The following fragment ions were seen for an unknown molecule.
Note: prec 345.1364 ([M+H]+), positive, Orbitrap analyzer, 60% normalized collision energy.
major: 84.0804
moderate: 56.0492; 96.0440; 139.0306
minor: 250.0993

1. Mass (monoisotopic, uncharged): 344.1292
2. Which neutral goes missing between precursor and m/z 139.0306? C11H14N2O2
3. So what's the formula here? C19H21ClN2O2
4. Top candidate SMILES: O=C(CCc1cccc(Cl)c1)N1CCCC(Oc2ccncc2)C1
